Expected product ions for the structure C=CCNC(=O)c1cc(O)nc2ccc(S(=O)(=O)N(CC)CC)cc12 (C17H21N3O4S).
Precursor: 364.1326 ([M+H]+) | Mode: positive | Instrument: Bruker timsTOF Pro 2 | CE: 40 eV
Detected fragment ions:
245.093 13
243.078 13
233.987 21
227.082 82
209.072 24
199.087 77
188.035 15
186.043 100
185.084 12
185.036 24
181.077 13
171.092 20
171.056 16
158.048 22
157.040 18
154.065 18
